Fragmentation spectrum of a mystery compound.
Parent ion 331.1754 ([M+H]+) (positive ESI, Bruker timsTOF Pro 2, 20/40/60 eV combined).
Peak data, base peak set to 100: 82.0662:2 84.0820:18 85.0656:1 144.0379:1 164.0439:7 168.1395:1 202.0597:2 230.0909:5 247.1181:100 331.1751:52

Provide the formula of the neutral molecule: C15H21F3N4O
Which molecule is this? 3-methyl-1-(4-{[6-(trifluoromethyl)pyridazin-3-yl]amino}piperidin-1-yl)butan-1-one
Assigned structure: C1CC(Nc2ccc(C(F)(F)F)nn2)CCN1C(=O)CC(C)C
